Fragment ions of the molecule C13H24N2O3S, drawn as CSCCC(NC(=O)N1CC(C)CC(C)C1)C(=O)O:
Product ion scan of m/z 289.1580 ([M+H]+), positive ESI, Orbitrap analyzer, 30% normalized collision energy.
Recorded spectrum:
55.0540 | 12
56.0492 | 10
61.0104 | 2
69.0695 | 3
97.1008 | 20
98.0961 | 3
104.0524 | 17
112.1117 | 8
114.1274 | 3
140.1066 | 100
195.1488 | 2
241.1544 | 2
